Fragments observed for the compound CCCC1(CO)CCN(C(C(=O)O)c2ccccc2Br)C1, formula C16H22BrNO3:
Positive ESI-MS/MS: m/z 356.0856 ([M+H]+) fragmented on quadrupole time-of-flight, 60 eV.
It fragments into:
over 30% | 134.0371
5 to 30% | 78.0467	168.9654	106.0420	96.0816	126.1286
up to 5% | 77.0390	82.0654	112.1126	144.1388
